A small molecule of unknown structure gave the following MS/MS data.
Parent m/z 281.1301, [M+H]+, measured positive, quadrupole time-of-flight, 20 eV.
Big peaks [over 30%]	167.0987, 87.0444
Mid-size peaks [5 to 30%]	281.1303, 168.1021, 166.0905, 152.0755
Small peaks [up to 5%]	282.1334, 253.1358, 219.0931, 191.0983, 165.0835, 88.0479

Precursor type [M+H]+; M(neutral) = 281.1301 - 1.0073 = 280.1228 Da.
Formula: C14H17FN2O3, +1.8 ppm, RDBE 7 (one of 24 candidates at 10 ppm).
Fragment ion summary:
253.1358 C13H18FN2O2+, loss of carbon monoxide (CO)
191.0983 C11H12FN2+, loss of C3H6O3
167.0987 C9H12FN2+, loss of C5H6O3
166.0905 C9H11FN2+, loss of C5H7O3
152.0755 C8H9FN2+, loss of C6H9O3
87.0444 C4H7O2+, loss of C10H11FN2O
Compound: CN1CCN(C(=O)C2COCCO2)c2cc(F)ccc21; Formula: C14H17FN2O3
